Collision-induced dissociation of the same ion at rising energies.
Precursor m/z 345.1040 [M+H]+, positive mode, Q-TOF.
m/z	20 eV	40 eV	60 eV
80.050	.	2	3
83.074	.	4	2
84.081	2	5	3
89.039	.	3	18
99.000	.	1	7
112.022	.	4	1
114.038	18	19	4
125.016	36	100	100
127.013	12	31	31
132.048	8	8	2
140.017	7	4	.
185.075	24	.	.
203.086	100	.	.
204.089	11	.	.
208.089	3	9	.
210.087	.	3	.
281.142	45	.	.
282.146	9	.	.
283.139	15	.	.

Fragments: 203.086 C8H15N2O2S+; 185.075 C8H13N2OS+; 114.038 C5H8NS+; 89.039 C7H5+
Formula: C15H21ClN2O3S
Smiles: CCNC(=O)C1CCCN(S(=O)(=O)Cc2ccccc2Cl)C1
